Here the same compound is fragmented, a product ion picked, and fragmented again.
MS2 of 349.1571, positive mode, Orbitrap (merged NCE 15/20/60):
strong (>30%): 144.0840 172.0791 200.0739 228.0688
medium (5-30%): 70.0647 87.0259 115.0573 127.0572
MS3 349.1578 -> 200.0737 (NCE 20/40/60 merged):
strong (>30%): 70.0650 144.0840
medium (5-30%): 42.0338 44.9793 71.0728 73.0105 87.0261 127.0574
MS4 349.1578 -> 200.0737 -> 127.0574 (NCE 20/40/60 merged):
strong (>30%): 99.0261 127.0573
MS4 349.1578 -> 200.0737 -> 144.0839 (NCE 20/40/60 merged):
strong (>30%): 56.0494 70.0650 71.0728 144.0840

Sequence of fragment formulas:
C18H25N2O3S+ -(C9H11NO)-> C9H14NO2S+ -(C2H3NO2)-> C7H11S+
C18H25N2O3S+ -(C9H11NO)-> C9H14NO2S+ -(C2O2)-> C7H14NS+
adduct: [M+H]+
formula: C18H24N2O3S
smiles: CCC1SC(CC)C(=O)N(CC(=O)Nc2cccc(C)c2C)C1=O
